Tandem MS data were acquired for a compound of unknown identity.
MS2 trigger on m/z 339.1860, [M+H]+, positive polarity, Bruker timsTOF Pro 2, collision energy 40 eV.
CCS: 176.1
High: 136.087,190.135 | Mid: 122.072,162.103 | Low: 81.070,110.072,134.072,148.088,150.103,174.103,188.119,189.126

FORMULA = C16H26N4O2S
SMILES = Cc1ccnc(N2CCCC(N(C3CCC3)S(C)(=O)=O)CC2)n1
